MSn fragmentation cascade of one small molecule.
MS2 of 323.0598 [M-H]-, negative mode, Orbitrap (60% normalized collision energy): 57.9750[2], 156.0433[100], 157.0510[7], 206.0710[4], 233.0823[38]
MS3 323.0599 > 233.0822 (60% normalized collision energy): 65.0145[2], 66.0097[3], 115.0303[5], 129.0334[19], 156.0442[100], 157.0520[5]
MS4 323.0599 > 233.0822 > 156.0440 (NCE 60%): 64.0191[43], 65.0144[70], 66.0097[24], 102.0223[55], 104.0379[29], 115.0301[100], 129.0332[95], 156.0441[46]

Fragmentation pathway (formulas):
C16H11N4O2S- -(C2H2O2S)-> C14H9N4- -(C6H5)-> C8H4N4-
1. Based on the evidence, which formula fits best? C16H12N4O2S
2. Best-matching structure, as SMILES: O=C(O)CSc1nnc2n(-c3ccccc3)c3ccccc3n12
3. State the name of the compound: [(9-Phenyl-9H-[1,2,4]triazolo[4,3-a]benzimidazol-3-yl)thio]acetic acid
